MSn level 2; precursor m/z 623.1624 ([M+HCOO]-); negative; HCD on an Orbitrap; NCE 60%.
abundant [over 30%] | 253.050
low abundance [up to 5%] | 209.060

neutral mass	578.1636
precursor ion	C28H31O16-
fragments	253.050 C15H9O4-
formula	C27H30O14
rdbe	13
class	Flavonoids
np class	Shikimates and Phenylpropanoids / Flavonoids
groups	phenol, alcohol, glycoside, benzene ring
smiles	C(O)C1OC(OCC2OC(Oc3cc(O)c4c(=O)cc(-c5ccccc5)oc4c3)C(O)C(O)C2O)C(O)C(O)C1O
name	Chrysin 7-O-beta-gentiobioside
